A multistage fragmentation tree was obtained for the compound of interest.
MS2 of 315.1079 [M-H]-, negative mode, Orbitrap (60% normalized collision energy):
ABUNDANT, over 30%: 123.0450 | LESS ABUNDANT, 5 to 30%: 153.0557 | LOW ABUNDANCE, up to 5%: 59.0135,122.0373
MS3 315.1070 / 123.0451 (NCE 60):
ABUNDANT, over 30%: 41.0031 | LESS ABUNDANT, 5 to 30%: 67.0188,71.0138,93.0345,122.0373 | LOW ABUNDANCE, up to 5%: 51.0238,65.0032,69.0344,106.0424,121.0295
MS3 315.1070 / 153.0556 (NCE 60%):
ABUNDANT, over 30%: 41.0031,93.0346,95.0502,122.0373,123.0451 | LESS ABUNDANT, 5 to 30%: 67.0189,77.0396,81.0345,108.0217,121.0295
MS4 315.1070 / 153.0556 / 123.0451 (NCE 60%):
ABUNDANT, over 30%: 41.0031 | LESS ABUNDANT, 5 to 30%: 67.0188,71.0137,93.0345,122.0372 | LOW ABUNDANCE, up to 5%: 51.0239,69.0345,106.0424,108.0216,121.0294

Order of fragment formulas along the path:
C14H19O8-, minus C7H12O6 gives C7H7O2-
C14H19O8-, minus C6H10O5 gives C8H9O3-, minus CH2O gives C7H7O2-
Formula	C14H20O8
Name	2-Hydroxy-4-(2-hydroxyethyl)phenyl-beta-D-glucopyranoside
Smiles	OCCc1ccc(OC2OC(CO)C(O)C(O)C2O)c(O)c1
Reported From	Olea europaea
